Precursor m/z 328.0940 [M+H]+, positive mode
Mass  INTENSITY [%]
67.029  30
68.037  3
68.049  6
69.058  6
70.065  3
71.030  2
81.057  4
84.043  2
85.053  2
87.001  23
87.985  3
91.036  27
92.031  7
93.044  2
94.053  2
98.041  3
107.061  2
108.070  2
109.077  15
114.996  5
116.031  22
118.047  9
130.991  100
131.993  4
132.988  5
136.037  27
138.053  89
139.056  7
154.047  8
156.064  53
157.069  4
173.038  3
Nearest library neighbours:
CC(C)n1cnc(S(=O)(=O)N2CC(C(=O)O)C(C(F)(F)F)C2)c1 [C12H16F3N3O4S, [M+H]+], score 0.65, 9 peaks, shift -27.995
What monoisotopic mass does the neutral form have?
327.0864
Which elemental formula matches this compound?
C11H16F3N3O3S
Which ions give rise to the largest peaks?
156.064 C5H9F3NO+, 138.053 C5H7F3N+, 130.991 C3H3N2O2S+
Structure, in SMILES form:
CC(C)n1cnc(S(=O)(=O)N2CCC(O)(C(F)(F)F)C2)c1
Compound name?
1-{[1-(propan-2-yl)-1H-imidazol-4-yl]sulfonyl}-3-(trifluoromethyl)pyrrolidin-3-ol
MS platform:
Bruker timsTOF Pro 2
Collision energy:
60 eV
CCS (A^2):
167.3
